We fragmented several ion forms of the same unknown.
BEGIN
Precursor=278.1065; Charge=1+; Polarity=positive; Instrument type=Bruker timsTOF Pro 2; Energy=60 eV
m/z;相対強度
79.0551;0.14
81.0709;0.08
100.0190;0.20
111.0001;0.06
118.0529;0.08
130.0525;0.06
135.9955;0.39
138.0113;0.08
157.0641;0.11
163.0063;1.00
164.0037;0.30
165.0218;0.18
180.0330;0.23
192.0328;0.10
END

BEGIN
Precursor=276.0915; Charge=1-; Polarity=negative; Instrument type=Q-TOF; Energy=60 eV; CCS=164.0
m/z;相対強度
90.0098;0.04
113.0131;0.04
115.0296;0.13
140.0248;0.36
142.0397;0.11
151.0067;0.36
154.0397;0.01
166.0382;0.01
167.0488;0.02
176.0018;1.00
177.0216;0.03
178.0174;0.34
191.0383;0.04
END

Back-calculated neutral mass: 277.0992 from 278.1065 as [M+H]+, 277.0988 from 276.0915 as [M-H]-.
FORMULA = C14H16ClN3O
FRAGMENTS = from the [M+H]+ precursor, 192.0328 C9H7ClN3+, 180.0330 C8H7ClN3+, 165.0218 C8H6ClN2+, 163.0063 C8H4ClN2+, 79.0551 C6H7+
SMILES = Clc1ccc2c(NC3CCCOCC3)ncnc2c1
NAME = 7-chloro-N-(oxepan-4-yl)quinazolin-4-amine
